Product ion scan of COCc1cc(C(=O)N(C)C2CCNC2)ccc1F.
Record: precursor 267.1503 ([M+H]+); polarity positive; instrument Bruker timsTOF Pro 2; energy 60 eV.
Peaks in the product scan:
x=81.014, intensity=0.137 / x=83.029, intensity=0.049 / x=107.029, intensity=1.000 / x=109.045, intensity=0.141 / x=137.041, intensity=0.055 / x=167.051, intensity=0.028
CCS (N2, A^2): 166.3
